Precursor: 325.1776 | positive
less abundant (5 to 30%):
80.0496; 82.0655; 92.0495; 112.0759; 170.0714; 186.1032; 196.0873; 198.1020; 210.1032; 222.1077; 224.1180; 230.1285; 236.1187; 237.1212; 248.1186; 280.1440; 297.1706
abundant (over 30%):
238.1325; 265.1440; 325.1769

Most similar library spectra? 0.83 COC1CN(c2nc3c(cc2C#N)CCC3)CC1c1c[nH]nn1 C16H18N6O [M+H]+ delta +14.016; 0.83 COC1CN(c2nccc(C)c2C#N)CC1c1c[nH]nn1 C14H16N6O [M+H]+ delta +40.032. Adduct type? [M+H]+. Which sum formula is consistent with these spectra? C17H20N6O. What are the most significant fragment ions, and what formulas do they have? 238.1325 C15H16N3+; 236.1187 C15H14N3+; 80.0496 C5H6N+. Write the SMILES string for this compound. C1CCCc2nc(N3CC(OC)C(c4c[nH]nn4)C3)c(C#N)cc21. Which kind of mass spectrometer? Bruker timsTOF Pro 2. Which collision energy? 20/40/60 eV combined. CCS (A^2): 176.9.
